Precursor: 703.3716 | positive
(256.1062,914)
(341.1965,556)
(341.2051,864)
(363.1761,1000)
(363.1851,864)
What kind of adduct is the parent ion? [2M+Na]+
So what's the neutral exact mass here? 340.1899
Identify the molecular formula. C19H24N4O2
Assigned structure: CCCc1cc(C(=O)Nc2ccccc2C(=O)N2CCCCC2)[nH]n1
Identify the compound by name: N-[2-(piperidine-1-carbonyl)phenyl]-3-propyl-1H-pyrazole-5-carboxamide
Instrument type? Bruker timsTOF Pro 2
Collision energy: 20 eV
CCS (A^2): 265.2
